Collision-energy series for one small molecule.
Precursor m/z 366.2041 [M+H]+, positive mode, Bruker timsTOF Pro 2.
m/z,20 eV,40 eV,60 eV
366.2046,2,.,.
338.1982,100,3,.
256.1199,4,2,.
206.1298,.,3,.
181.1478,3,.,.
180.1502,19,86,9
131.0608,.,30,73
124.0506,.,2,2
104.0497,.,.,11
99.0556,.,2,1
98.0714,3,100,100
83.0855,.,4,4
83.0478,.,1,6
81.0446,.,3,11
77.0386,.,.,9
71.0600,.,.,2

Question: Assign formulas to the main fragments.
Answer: 180.1502 C10H18N3+; 131.0608 C8H7N2+; 104.0497 C7H6N+; 98.0714 C4H8N3+; 81.0446 C4H5N2+
Question: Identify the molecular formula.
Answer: C19H23N7O
Question: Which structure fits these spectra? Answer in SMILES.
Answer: Cn1nc(C2CCCCC2)cc1NC(=O)Cc1ccc(-n2cnnn2)cc1
Question: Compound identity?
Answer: N-(3-cyclohexyl-1-methyl-1H-pyrazol-5-yl)-2-[4-(1H-1,2,3,4-tetrazol-1-yl)phenyl]acetamide
